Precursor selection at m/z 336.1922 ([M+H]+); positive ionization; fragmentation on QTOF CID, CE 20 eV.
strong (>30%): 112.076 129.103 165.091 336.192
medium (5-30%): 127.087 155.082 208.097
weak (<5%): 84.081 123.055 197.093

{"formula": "C17H25N3O4", "groups": "amide, methoxy, urea, benzene ring, piperidine", "smiles": "COc1ccc(CCNC(=O)N2CCC(C(N)=O)CC2)c(OC)c1", "name": "N1-[2-(2,4-dimethoxyphenyl)ethyl]piperidine-1,4-dicarboxamide"}
